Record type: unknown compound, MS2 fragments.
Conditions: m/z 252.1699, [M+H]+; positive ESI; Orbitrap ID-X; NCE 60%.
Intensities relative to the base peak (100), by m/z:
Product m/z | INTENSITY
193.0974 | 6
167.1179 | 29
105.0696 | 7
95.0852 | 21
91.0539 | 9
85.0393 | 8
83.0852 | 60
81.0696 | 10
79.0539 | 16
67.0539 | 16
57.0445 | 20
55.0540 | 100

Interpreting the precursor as [M+H]+ gives M = 252.1699 - 1.0073, i.e. 251.1626 Da.
Within 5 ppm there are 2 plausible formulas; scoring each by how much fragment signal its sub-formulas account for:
C8H22ClN7 +0.4 ppm, 60%
C13H21N3O2 -3.0 ppm, 98%
The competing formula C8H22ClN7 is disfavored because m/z 167.1179, explained by C13H21N3O2 as C9H15N2O+, is not a subformula ion of it.
The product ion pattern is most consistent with C13H21N3O2 (mass error -3.0 ppm, RDBE 5).
Product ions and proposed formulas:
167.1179 C9H15N2O+, loss of C4H7NO
85.0393 C3H5N2O+, loss of C10H17NO
83.0852 C6H11+, loss of C7H11N3O2
81.0696 C6H9+, loss of C7H13N3O2
67.0539 C5H7+, loss of C8H15N3O2
57.0445 C2H5N2+, loss of C11H17NO2
55.0540 C4H7+, loss of C9H15N3O2
Possible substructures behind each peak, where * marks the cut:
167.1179 *Nc1cc(C2(C)CCCC2)on1
83.0852 *C1(C)CCCC1
81.0696 *C1(C)CCCC1
67.0539 *C1(*)CCCC1
Verdict: CC(C)NC(=O)Nc1cc(C2(C)CCCC2)on1 (formula C13H21N3O2).
